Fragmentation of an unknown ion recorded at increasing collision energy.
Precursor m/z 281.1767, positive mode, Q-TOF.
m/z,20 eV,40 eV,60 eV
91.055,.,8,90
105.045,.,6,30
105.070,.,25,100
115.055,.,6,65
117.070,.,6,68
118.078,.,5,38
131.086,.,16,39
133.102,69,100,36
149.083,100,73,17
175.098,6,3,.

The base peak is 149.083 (C7H9N4+) when the collision energy is low and 105.070 (C8H9+) when it is high.
{"adduct": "[M+H]+", "fragments": "149.083 C7H9N4+; 133.102 C10H13+; 131.086 C10H11+; 118.078 C9H10+; 117.070 C9H9+; 115.055 C9H7+; 105.070 C8H9+; 105.045 C6H5N2+", "formula": "C17H20N4", "smiles": "Cc1ccc(C(C)N(C)c2nc(C)cc(C#N)n2)c(C)c1"}
